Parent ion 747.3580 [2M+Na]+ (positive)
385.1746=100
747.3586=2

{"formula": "C19H26N2O5", "instrument": "Bruker timsTOF Pro 2", "collision_energy": "20/40/60 eV combined", "ccs": "269.4"}
